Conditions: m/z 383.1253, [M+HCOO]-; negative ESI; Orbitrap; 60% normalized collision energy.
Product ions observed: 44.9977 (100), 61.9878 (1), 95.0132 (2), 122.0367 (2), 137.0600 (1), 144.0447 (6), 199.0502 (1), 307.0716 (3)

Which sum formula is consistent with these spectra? C19H18N2O4
Annotated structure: COc1cc(OC)cc(C(=O)NCc2cncc(-c3ccco3)c2)c1
